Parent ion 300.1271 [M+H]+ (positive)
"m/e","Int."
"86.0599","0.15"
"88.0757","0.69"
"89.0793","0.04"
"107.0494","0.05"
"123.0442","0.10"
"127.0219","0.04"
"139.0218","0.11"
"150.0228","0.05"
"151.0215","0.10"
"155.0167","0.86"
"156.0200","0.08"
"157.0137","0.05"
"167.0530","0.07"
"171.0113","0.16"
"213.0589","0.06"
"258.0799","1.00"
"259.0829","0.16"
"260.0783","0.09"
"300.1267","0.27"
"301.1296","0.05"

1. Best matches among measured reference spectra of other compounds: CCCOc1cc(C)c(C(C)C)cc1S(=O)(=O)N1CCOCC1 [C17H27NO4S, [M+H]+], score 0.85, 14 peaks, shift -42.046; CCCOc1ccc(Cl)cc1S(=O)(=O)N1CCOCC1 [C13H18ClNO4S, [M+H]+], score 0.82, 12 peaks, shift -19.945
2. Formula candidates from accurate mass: C14H21NO4S (+2.3 ppm), C9H22ClN5O2S (+5.2 ppm), C11H19F2NO6 (+6.0 ppm), C11H25NO4S2 (-8.9 ppm); 28 CHNOPSFCl formulas within 10 ppm
3. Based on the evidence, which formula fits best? C14H21NO4S
4. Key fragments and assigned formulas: 258.0799 C11H16NO4S+, 171.0113 C7H7O3S+, 155.0167 C7H7O2S+, 88.0757 C4H10NO+, 86.0599 C4H8NO+
5. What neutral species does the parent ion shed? C3H6 (propene) to 258.0799
6. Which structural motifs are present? sulfonamide; benzene ring; morpholine
7. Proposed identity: 4-(5-methyl-2-propoxybenzenesulfonyl)morpholine
8. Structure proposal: O1CCN(S(=O)(=O)c2cc(C)ccc2OCCC)CC1
9. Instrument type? Bruker timsTOF Pro 2
10. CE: 20 eV
11. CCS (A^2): 161.7
